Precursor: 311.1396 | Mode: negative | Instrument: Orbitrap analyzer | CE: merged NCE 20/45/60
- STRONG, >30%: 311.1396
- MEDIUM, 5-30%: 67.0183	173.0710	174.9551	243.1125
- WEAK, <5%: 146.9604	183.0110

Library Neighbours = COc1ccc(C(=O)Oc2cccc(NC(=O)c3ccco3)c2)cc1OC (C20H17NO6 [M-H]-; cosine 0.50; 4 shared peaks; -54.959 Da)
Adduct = [M-H]-
Candidate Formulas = C8H18F2N8O3 (-0.4 ppm), C18H20N2O3 (-1.7 ppm), C13H23F3N2OS (-4.6 ppm), C11H25FN4OS2 (+4.8 ppm); 19 CHNOPSFCl formulas within 5 ppm
Formula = C18H20N2O3
Smiles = CC(C)C(=O)N1CCCc2ccc(NC(=O)c3ccco3)cc21
